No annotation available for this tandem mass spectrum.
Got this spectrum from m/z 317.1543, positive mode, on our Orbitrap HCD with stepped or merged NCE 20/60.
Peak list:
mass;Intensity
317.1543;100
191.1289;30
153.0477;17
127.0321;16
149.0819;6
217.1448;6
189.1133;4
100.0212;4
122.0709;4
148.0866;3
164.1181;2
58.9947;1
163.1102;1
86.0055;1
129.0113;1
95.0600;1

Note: [M+H]+ assumed; M = 317.1543 - 1.0073 = 316.1470 Da.
The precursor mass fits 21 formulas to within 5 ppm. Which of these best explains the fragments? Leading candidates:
C15H20N6S 0.0 ppm, 99%
C14H22ClFN4O +1.3 ppm, 83%
C13H22FN4O2P +1.8 ppm, 92%
C12H21FN6OS -3.6 ppm, 100%
C17H21ClN4 +4.9 ppm, 59%
Tied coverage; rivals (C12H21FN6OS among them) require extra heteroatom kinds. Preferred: C15H20N6S, 0.0 ppm, RDBE 9.
Key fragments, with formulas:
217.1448 C12H17N4+, loss of C3H4N2S
191.1289 C10H15N4+, loss of C5H6N2S
189.1133 C10H13N4+, loss of C5H8N2S
153.0477 C7H9N2S+, loss of C8H12N4
149.0819 C7H9N4+, loss of C8H12N2S
127.0321 C5H7N2S+, loss of C10H14N4
122.0709 C6H8N3+, loss of C9H13N3S
Give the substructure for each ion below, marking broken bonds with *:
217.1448 *CCN(CC*)c1ccnc(N2CCCC2)n1
153.0477 *CCN(CC*)c1nccs1
The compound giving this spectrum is 2-(pyrrolidin-1-yl)-4-[4-(1,3-thiazol-2-yl)piperazin-1-yl]pyrimidine, C15H20N6S, SMILES c1cc(N2CCN(c3nccs3)CC2)nc(N2CCCC2)n1.
